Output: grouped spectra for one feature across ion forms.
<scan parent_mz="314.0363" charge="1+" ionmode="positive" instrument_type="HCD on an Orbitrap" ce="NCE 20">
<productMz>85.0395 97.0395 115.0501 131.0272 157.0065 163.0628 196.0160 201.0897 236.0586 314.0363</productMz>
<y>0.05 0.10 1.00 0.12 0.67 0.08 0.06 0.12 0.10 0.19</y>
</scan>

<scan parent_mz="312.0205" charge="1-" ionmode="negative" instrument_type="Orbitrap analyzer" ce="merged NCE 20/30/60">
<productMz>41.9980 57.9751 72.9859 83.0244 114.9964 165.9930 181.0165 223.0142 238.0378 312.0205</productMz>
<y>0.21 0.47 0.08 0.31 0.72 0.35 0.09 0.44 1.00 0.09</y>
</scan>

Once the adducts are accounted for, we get 313.0290 from 314.0363 as [M+H]+; 313.0278 from 312.0205 as [M-H]-.
Formula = C12H12ClN3O3S
Fragments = from the [M+H]+ precursor, 196.0160 C9H7ClNO2+, 157.0065 C5H5N2O2S+, 131.0272 C4H7N2OS+, 85.0395 C3H5N2O+
Smiles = COc1ccc(NC(=O)CSc2nnc(C)o2)cc1Cl
Name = N-(3-chloro-4-methoxyphenyl)-2-[(5-methyl-1,3,4-oxadiazol-2-yl)sulfanyl]acetamide
